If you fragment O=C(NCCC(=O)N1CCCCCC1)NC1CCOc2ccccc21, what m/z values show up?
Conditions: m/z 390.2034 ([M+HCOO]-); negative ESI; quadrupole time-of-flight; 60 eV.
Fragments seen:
93.0337	100
118.0307	13
148.0782	57
159.0938	8
235.0921	17
Ion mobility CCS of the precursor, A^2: 192.6
